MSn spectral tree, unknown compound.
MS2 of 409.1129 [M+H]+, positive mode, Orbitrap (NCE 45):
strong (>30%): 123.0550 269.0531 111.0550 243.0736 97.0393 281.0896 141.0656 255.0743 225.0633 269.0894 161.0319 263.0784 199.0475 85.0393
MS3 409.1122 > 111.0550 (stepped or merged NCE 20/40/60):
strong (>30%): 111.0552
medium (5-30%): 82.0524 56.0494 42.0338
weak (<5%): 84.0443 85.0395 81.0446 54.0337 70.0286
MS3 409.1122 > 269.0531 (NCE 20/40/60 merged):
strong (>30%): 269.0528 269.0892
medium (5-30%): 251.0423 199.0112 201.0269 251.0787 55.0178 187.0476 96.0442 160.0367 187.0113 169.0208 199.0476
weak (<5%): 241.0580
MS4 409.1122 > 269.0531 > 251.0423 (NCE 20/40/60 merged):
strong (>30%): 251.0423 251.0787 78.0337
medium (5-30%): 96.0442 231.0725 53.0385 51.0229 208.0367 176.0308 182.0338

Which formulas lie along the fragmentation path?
C18H16F3N4O4+ -(C13H9F3N2O3)-> C5H7N2O+
C18H16F3N4O4+ -(C6H8N2O2)-> C12H8F3N2O2+ -(H2O)-> C12H6F3N2O+
Candidate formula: C18H15F3N4O4
Structural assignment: O=C1C=CN(c2c(F)cc(N3CC(CNc4ccon4)OC3=O)c(F)c2F)CC1
Any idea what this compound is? Contezolid
